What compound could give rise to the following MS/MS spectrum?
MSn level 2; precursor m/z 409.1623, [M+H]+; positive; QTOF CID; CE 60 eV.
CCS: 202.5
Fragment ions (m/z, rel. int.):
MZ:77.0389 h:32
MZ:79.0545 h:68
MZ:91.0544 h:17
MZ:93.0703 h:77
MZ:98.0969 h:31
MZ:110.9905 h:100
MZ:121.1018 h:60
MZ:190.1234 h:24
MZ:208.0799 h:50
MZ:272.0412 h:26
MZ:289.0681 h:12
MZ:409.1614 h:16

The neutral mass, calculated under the [M+H]+ assumption, is 409.1623 - 1.0073 = 408.1550 Da.
Formula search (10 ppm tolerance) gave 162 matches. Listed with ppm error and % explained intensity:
C20H26ClFN4S -0.1 ppm, 100%
C17H29FN2O4S2 -0.6 ppm, 100%
C15H23F3N6O2S -1.2 ppm, 92%
C18H22F2N6OS +1.6 ppm, 100%
C20H28N2O3S2 +2.2 ppm, 100%
Fragment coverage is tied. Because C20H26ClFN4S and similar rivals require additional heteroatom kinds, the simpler C20H28N2O3S2 is chosen (+2.2 ppm; RDBE 8).
The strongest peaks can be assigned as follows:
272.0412 C11H14NO3S2+, loss of C9H15N
121.1018 C9H13+, loss of C11H16N2O3S2
110.9905 C5H3OS+, loss of C15H26N2O2S
98.0969 C6H12N+, loss of C14H17NO3S2
93.0703 C7H9+, loss of C13H20N2O3S2
79.0545 C6H7+, loss of C14H22N2O3S2
Bond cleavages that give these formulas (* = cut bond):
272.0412 *C(=O)c1ccc(S(=O)(=O)N2CCC(C)CC2)s1
121.1018 *C1CC2CC(*)CC(C1)C2
110.9905 *C(=O)c1ccc(*)s1
98.0969 *N1CCC(C)CC1
These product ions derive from CC1CCN(S(=O)(=O)c2ccc(C(=O)N3C4CC5CC(C4)CC3C5)s2)CC1, molecular formula C20H28N2O3S2.
